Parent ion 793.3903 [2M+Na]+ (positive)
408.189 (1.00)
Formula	C21H27N3O4
Precursor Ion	C42H54N6NaO8+
Fragments	408.189 C21H27N3NaO4+
Rdbe	10
Instrument	Bruker timsTOF Pro 2
Collision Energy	40 eV
Ccs	272.9
